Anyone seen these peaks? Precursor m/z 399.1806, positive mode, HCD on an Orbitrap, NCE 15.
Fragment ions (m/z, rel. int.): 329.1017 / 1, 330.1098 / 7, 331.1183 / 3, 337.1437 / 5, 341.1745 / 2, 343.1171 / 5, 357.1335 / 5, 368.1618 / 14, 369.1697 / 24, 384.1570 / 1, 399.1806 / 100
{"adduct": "[M+H-H2O]+", "neutral_mass": "416.1835", "precursor_ion": "C23H27O6+", "fragments": "369.1697 C22H25O5+; 368.1618 C22H24O5+; 330.1098 C18H18O6+", "neutral_losses": "CH2O (formaldehyde) to 369.1697", "formula": "C23H28O7", "rdbe": "10", "class": "Tannins / Hydrolyzable tannins", "np_class": "Shikimates and Phenylpropanoids; Lignans; Dibenzocyclooctadienes lignans", "groups": "alcohol, methoxy, benzene ring", "name": "Besigomsin", "smiles": "O1COc2cc3c(c(OC)c21)-c1c(cc(OC)c(OC)c1OC)CC(C)(O)C(C)C3", "reported_from": "Schisandra chinensis, Kadsura interior, Kadsura heteroclita, Schisandra sphenanthera, among others"}
